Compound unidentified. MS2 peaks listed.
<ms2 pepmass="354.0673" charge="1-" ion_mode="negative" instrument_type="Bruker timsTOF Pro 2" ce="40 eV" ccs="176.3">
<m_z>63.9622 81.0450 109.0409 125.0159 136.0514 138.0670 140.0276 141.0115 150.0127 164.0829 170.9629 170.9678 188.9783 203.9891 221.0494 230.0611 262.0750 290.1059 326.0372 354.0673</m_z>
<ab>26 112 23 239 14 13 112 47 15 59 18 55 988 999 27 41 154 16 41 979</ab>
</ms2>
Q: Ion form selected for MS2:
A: [M-H]-
Q: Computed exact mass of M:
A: 355.0757
Q: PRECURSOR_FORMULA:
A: C15H17ClN3O3S-
Q: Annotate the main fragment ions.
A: 203.9891 C7H7ClNO2S-; 188.9783 C7H6ClO2S-; 125.0159 C7H6Cl-
Q: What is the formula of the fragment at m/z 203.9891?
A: C7H7ClNO2S-
Q: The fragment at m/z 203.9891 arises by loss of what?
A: C8H10N2O
Q: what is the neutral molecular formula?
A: C15H18ClN3O3S
Q: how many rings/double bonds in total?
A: 8
Q: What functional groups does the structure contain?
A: sulfonamide; benzene ring; pyrazole; aryl chloride
Q: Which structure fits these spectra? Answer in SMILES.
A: Cc1c(Cl)cccc1S(=O)(=O)NC1CCOC1c1cnn(C)c1
